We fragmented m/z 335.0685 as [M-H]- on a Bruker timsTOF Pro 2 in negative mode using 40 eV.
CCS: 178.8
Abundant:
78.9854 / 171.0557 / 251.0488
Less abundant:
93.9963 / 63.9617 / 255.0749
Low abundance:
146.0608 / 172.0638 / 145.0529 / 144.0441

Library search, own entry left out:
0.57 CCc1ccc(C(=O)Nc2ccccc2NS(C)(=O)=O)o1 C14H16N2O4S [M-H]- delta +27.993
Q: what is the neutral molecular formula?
C13H15F3N2O3S
Which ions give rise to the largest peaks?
251.0488 C11H11N2O3S-; 171.0557 C10H7N2O-; 78.9854 CH3O2S-
Connectivity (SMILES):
CS(=O)(=O)N1CCc2c(cccc2NC(=O)CC(F)(F)F)C1
